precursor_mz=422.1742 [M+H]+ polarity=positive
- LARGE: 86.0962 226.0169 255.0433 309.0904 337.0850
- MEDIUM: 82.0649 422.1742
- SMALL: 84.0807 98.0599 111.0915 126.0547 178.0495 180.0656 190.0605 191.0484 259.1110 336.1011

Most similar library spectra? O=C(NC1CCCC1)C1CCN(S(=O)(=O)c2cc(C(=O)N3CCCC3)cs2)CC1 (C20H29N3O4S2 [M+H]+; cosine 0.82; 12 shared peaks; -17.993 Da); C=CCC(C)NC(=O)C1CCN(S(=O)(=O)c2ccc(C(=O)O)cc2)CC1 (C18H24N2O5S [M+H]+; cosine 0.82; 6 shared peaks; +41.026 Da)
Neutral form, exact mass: 421.1671
Give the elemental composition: C20H27N3O5S
Formula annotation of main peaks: 337.0850 C15H17N2O5S+, 309.0904 C14H17N2O4S+, 259.1110 C11H19N2O3S+, 255.0433 C10H11N2O4S+, 226.0169 C9H8NO4S+, 111.0915 C6H11N2+, 86.0962 C5H12N+, 82.0649 C5H8N+
Deduced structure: CC1Oc2ccc(S(=O)(=O)N3CCC(C(=O)NC4CCCC4)CC3)cc2NC1=O
Instrument: Orbitrap ID-X
Which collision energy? NCE 30%
